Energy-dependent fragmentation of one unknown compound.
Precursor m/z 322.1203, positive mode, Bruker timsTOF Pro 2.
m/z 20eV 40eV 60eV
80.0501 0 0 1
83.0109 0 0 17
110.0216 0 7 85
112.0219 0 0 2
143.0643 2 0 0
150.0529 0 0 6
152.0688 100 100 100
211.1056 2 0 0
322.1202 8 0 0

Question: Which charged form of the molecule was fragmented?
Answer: [M+H]+
Question: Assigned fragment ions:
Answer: 152.0688 C6H9F3N+; 110.0216 C3H3F3N+; 83.0109 C2H2F3+
Question: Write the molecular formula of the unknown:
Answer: C13H18F3N3OS
Question: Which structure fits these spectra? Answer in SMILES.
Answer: CN(CCc1nccs1)C(=O)C1CCCN1CC(F)(F)F
